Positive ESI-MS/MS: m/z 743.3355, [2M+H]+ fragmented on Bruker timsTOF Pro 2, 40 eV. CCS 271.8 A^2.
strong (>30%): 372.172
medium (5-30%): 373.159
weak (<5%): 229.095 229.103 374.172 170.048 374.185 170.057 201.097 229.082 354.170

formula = C23H21N3O2
fragments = 372.172 C23H22N3O2+
